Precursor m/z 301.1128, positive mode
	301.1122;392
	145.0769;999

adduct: [M+H]+
neutral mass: 300.1045
formula: C15H16N4OS
name: N,2-dimethyl-N-[(1-methyl-1H-1,3-benzodiazol-2-yl)methyl]-1,3-thiazole-4-carboxamide
smiles: Cc1nc(C(=O)N(C)Cc2nc3ccccc3n2C)cs1
instrument: Bruker timsTOF Pro 2
collision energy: 20 eV
ccs: 170.7
